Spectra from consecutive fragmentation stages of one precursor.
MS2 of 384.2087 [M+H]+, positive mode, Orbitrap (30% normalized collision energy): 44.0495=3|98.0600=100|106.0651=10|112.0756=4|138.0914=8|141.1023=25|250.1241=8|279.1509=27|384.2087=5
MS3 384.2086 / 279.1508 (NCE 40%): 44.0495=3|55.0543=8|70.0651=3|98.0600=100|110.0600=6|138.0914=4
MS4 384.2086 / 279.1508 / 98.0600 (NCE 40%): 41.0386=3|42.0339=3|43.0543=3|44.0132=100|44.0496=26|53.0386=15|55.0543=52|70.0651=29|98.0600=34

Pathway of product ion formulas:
C22H27FN3O2+, minus C7H7N gives C15H20FN2O2+, minus C10H12FNO gives C5H8NO+
formula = C22H26FN3O2
name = Spiramide
smiles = O=C1NCN(c2ccccc2)C12CCN(CCCOc1ccc(F)cc1)CC2
